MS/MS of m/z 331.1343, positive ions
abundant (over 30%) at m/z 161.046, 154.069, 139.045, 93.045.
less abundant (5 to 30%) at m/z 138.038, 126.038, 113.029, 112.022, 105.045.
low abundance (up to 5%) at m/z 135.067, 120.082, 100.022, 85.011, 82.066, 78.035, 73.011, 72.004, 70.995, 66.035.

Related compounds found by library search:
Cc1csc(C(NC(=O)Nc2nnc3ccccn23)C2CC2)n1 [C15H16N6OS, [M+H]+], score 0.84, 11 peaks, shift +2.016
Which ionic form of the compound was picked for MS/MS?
[M+H]+
Neutral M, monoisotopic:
330.1263
Molecular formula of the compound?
C15H18N6OS
Which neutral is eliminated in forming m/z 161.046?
C8H14N2S
Please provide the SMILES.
CCC(C)(NC(=O)Nc1nnc2ccccn12)c1nc(C)cs1
What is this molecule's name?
1-[2-(4-methyl-1,3-thiazol-2-yl)butan-2-yl]-3-{[1,2,4]triazolo[4,3-a]pyridin-3-yl}urea
MS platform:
Bruker timsTOF Pro 2
Collision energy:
60 eV
CCS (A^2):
179.6
